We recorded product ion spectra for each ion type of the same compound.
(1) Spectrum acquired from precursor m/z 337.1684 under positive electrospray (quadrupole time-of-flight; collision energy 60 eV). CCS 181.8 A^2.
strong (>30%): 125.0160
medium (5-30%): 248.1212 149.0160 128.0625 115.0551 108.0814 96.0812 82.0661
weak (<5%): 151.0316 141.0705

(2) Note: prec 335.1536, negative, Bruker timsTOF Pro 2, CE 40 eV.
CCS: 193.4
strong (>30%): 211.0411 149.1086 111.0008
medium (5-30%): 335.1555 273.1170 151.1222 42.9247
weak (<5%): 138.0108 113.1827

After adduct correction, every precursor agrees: 336.1611 from 337.1684 as [M+H]+; 336.1609 from 335.1536 as [M-H]-.
FORMULA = C18H25ClN2O2
FRAGMENTS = from the [M-H]- precursor, 273.1170 C16H18ClN2-, 211.0411 C10H10ClNO2-, 149.1086 C9H13N2-, 138.0108 C7H5ClN-, 111.0008 C6H4Cl-
SMILES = CC(O)C(=O)NC(c1ccc(Cl)cc1)C1CC2CCC(C1)N2C
NAME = N-[(4-chlorophenyl)({8-methyl-8-azabicyclo[3.2.1]octan-3-yl})methyl]-2-hydroxypropanamide
